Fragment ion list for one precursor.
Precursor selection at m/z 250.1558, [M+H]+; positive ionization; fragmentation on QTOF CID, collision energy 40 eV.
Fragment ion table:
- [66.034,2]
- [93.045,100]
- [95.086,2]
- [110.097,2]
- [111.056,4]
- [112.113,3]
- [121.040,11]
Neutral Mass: 249.1477
Precursor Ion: C13H20N3O2+
Fragments: 121.040 C6H5N2O+, 112.113 C7H14N+, 93.045 C5H5N2+
Formula: C13H19N3O2
Rdbe: 6
Groups: amide, alcohol
Smiles: Cc1cnc(C(=O)N2CCCC(CO)CC2)cn1
